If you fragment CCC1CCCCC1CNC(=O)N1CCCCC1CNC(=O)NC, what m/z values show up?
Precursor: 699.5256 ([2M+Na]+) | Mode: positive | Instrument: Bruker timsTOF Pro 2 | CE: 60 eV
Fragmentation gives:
| m/z | rel. int. | ion |
|---|---|---|
| 137.1048 | 2 | C6H14N2Na+ |
| 194.1271 | 18 | C8H17N3NaO+ |
| 361.2579 | 100 | C18H34N4NaO2+ |
CCS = 270.2
